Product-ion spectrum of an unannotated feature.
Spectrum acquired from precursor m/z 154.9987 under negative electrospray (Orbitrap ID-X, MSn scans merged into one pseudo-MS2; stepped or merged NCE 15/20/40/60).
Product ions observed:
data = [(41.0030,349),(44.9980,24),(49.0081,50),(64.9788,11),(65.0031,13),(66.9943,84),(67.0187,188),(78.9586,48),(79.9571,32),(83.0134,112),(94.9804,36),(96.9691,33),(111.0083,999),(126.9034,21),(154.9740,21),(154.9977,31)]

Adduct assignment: [M-H]-. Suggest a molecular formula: C6H4O5. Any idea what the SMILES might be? OC(=O)c1ccc(C(=O)O)o1. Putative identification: 2,5-Furandicarboxylic acid.
